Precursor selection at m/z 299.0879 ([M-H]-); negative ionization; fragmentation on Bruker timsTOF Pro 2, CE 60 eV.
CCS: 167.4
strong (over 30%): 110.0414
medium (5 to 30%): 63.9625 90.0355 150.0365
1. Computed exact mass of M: 300.0944
2. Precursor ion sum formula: C13H16FN2O3S-
3. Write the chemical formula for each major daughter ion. 150.0365 C8H5FNO-, 110.0414 C6H5FN-, 63.9625 O2S-
4. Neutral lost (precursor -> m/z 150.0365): C5H11NO2S
5. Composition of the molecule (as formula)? C13H17FN2O3S
6. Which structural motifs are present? amide, sulfone, tertiary amine, benzene ring, aryl fluoride
7. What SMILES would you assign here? CN(CC(=O)Nc1cccc(F)c1)C1CCS(=O)(=O)C1
